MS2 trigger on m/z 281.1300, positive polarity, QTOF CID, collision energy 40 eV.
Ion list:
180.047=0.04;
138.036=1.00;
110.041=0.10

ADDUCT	[M+H]+
FORMULA	C14H17FN2O3
SMILES	CC(=O)Nc1ccc(C(=O)N2CCCC2CO)cc1F
